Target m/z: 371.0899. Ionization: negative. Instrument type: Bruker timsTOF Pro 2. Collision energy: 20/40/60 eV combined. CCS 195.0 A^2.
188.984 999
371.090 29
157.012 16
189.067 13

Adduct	[M-H]-
Neutral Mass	372.0966
Formula	C19H20N2O2S2
Groups	amide, lactam, benzene ring, thiophene
Smiles	c1cccc2sc3cc(C(=O)NCC(C)CN4CCCC4=O)sc3c12
